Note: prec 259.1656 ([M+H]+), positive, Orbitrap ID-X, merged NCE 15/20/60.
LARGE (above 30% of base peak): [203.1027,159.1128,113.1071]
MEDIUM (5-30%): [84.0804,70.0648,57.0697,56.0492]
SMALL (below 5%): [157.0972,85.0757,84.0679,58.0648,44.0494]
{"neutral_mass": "258.1580", "precursor_ion": "C12H23N2O4+", "fragments": "203.1027 C8H15N2O4+; 159.1128 C7H15N2O2+; 113.1071 C6H13N2+", "neutral_losses": "C4H8 (butene) to 203.1027; C5H8O2 (C5H8O2 (Boc group as isobutene + CO2)) to 159.1128", "diagnostic_ions": "57.0697 = butyl cation", "formula": "C12H22N2O4", "rdbe": "3", "groups": "carboxylic acid, tertiary amine, carbamate, piperazine", "smiles": "CC(C(=O)O)N1CCN(C(=O)OC(C)(C)C)CC1"}
